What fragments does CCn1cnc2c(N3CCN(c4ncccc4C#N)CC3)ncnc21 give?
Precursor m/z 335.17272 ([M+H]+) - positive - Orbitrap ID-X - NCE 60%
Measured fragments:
moz 146.07106 height 100
moz 190.10886 height 60
moz 162.07733 height 54
moz 135.06633 height 10
moz 119.06014 height 9
moz 105.04447 height 8
moz 172.08694 height 7
moz 44.04937 height 4
moz 216.12477 height 3
moz 96.04409 height 3
moz 78.03357 height 3
moz 188.09322 height 3
moz 121.05064 height 2
moz 129.04451 height 2
